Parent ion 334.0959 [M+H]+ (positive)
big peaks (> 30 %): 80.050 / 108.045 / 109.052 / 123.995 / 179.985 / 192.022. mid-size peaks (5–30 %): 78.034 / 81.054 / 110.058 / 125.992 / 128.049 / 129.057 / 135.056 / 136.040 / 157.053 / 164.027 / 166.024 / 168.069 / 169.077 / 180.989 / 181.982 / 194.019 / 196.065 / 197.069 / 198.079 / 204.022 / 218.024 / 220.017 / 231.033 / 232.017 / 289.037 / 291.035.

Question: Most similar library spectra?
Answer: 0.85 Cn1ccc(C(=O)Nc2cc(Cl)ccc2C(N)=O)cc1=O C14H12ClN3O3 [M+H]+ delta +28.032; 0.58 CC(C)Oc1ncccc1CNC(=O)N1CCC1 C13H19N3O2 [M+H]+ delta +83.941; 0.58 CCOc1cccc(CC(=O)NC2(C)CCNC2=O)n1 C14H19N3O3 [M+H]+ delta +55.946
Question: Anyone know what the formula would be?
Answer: C16H16ClN3O3
Question: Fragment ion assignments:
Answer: 289.037 C14H10ClN2O3+; 179.985 C8H3ClNO2+; 164.027 C9H7ClN+; 135.056 C7H7N2O+; 123.995 C6H3ClN+; 108.045 C6H6NO+; 80.050 C5H6N+; 78.034 C5H4N+
Question: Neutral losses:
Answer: C2H7N (dimethylamine or ethylamine) to 289.037
Question: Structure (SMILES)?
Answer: CCNC(=O)c1cc(Cl)ccc1NC(=O)c1ccn(C)c(=O)c1
Question: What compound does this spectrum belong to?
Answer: N-[4-chloro-2-(ethylcarbamoyl)phenyl]-1-methyl-2-oxo-1,2-dihydropyridine-4-carboxamide
Question: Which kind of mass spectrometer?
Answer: Bruker timsTOF Pro 2
Question: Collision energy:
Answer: 60 eV
Question: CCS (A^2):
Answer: 183.0
